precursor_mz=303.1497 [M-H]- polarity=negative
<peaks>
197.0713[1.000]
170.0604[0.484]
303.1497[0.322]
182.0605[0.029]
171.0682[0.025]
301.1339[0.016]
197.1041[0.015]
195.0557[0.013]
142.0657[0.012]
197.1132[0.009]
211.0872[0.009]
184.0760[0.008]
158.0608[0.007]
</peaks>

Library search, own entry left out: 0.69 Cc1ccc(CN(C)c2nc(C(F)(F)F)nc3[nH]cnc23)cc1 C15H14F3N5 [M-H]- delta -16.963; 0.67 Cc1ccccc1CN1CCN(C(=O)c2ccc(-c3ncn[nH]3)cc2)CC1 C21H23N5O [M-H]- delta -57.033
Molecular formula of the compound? C20H20N2O
Write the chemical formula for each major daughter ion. 197.0713 C12H9N2O-; 170.0604 C11H8NO-
Q: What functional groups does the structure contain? tertiary amine; benzene ring; pyridine
Annotated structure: Cc1ccc(CN2CCc3[nH]c4ccccc4c(=O)c3C2)cc1
Instrument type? Orbitrap ID-X
CE: 45% (normalized)
